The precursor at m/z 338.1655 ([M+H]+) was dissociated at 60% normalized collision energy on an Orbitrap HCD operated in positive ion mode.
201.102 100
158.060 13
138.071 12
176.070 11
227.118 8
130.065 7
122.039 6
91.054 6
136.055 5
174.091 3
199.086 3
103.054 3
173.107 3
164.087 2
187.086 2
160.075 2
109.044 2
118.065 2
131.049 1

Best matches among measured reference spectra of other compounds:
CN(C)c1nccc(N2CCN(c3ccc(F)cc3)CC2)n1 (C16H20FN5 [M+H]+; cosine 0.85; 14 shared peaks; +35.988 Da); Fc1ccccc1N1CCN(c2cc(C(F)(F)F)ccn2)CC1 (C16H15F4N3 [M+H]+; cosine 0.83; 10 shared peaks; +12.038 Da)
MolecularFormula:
C20H20FN3O
The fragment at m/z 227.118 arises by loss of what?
C6H6FN
Top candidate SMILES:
Cc1cc(N2CCN(c3ccc(F)cc3)CC2)nc2cc(O)ccc12
